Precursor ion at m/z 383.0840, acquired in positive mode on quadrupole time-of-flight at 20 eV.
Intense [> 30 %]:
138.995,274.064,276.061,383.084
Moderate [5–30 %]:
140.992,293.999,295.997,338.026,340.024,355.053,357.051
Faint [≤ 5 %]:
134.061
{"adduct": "[M+H]+", "formula": "C17H19ClN2O4S", "smiles": "CCOc1ccc(NC(=O)c2ccccc2Cl)cc1S(=O)(=O)N(C)C"}
